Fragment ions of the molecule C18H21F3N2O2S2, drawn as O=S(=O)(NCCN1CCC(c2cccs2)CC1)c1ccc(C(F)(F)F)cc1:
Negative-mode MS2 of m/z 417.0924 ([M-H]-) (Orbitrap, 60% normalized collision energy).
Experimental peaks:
208.9879:100 64.9696:47 161.0210:38 145.0262:36 160.0371:36 167.0543:33 63.9618:31 313.1170:23
